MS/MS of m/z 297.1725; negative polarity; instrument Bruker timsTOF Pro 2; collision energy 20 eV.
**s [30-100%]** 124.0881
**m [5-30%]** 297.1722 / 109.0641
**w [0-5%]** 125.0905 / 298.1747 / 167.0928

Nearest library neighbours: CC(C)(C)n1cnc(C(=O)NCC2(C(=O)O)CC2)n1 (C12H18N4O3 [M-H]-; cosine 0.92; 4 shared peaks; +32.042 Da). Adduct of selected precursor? [M-H-H2O]-. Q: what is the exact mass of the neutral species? 316.1899. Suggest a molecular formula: C17H24N4O2. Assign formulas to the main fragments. 124.0881 C6H10N3-; 109.0641 C7H9O-. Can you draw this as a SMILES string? CCc1noc(C)c1C(=O)N1CCCCC1Cn1cc(C)cn1. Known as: 1-(3-ethyl-5-methyl-1,2-oxazole-4-carbonyl)-2-[(4-methyl-1H-pyrazol-1-yl)methyl]piperidine.
